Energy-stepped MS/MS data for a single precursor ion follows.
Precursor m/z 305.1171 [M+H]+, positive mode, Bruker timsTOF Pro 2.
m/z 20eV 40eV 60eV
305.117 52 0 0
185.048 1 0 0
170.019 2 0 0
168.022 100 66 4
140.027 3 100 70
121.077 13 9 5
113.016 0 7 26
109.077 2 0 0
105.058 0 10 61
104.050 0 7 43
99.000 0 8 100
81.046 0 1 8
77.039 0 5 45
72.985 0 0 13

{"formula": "C15H17ClN4O", "smiles": "CNc1ccc(Cl)c(C(=O)N2CCCC2c2ccn[nH]2)c1"}
